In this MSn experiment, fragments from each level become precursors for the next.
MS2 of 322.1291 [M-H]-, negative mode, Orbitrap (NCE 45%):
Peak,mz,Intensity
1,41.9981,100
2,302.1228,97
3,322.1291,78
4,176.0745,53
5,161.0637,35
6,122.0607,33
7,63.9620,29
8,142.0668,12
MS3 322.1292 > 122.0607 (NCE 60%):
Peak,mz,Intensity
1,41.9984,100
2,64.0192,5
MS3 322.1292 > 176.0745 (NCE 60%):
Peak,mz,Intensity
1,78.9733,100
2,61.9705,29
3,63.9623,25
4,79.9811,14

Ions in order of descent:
C14H22F2NO3S- -(C7H14F2O2S)-> C7H8NO-
C14H22F2NO3S- -(C7H8F2O)-> C7H14NO2S-
Which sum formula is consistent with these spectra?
C14H23F2NO3S
SMILES:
O=C(NS(=O)(=O)CC1CCCCC1)C1CCCC1C(F)F
